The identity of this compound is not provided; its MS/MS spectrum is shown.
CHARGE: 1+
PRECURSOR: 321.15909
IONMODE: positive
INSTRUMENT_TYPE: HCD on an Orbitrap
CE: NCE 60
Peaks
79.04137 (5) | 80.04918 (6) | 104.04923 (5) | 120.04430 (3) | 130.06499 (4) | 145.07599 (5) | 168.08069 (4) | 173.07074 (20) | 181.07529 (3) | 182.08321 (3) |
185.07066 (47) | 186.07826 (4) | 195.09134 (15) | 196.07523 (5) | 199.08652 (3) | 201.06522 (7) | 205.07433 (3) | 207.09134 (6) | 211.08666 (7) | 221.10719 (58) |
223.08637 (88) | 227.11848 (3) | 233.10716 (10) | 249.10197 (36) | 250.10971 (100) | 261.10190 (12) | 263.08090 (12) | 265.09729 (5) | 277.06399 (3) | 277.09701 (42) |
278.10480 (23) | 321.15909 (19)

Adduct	[M+H]+
Precursor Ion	C20H21N2O2+
Fragments	277.09701 C17H13N2O2+; 250.10971 C16H14N2O+; 223.08637 C14H11N2O+; 221.10719 C15H13N2+; 185.07066 C11H9N2O+
Formula	C20H20N2O2
Rdbe	12
Groups	phenol; benzene ring; pyridine
Smiles	CCCCc1c(O)cc(-c2ccncc2)n(-c2ccccc2)c1=O
